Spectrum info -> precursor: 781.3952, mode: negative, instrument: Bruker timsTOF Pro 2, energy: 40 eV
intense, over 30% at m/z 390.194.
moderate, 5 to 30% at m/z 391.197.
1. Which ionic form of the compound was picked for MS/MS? [2M-H]-
2. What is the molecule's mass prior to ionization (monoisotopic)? 391.2008
3. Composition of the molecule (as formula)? C22H25N5O2
4. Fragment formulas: 390.194 C22H24N5O2-
